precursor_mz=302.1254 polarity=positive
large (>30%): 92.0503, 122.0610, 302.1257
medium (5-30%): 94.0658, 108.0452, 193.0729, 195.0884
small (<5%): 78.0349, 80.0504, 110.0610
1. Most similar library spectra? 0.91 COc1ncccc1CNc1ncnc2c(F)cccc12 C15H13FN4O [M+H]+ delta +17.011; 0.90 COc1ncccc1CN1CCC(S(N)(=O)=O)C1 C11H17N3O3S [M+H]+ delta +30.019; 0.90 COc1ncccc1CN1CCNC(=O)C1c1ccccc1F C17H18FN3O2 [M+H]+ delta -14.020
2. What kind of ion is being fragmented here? [M+H]+
3. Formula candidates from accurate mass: C14H15N5O3 (+2.1 ppm), C10H23NO7S (-4.6 ppm), C9H21F2N5S2 (-8.4 ppm), C11H19N5O3S (-9.1 ppm), C8H20ClN5O5 (+9.4 ppm); 33 CHNOPSFCl formulas within 10 ppm
4. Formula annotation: C14H15N5O3
5. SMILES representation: COc1ncccc1Cn1cnc2c1c(=O)n(C)c(=O)n2C
6. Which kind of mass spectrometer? Bruker timsTOF Pro 2
7. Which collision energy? stepped 20/40/60 eV
8. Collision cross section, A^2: 167.9
